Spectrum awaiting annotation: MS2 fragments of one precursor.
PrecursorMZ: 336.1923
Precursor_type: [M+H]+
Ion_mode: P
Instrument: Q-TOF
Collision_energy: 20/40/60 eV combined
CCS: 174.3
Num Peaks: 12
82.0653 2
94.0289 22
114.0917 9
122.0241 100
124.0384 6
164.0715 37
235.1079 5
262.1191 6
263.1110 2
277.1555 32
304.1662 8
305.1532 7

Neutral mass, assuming [M+H]+: 336.1923 - 1.0073 = 335.1850 Da.
Formula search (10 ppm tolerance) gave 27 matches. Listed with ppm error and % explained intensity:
C17H25N3O4 +1.5 ppm, 99%
C17H26ClN5 -7.9 ppm, 74%
C13H21N9O2 +9.6 ppm, 97%
Fragment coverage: C17H25N3O4 equals C13H21N9O2. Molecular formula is C17H25N3O4 (+1.5 ppm, RDBE 7).
Consistent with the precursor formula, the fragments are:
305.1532 C16H21N2O4+, loss of methylamine (CH5N)
304.1662 C16H22N3O3+, loss of methanol (CH4O)
277.1555 C15H21N2O3+, loss of C2H5NO
262.1191 C13H16N3O3+, loss of C4H10O
164.0715 C9H10NO2+, loss of C8H16N2O2
124.0384 C6H6NO2+, loss of C11H20N2O2
122.0241 C6H4NO2+, loss of C11H22N2O2
114.0917 C6H12NO+, loss of C11H14N2O3
94.0289 C5H4NO+, loss of C12H22N2O3
Likely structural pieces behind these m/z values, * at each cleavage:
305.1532 *C(=O)C1(COC)CCCN1C(=O)c1cccnc1OC(C)C
304.1662 *CC1(C(=O)NC)CCCN1C(=O)c1cccnc1OC(C)C
277.1555 *C1(COC)CCCN1C(=O)c1cccnc1OC(C)C
164.0715 *C(=O)c1cccnc1OC(C)C
What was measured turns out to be CNC(=O)C1(COC)CCCN1C(=O)c1cccnc1OC(C)C, i.e. C17H25N3O4.
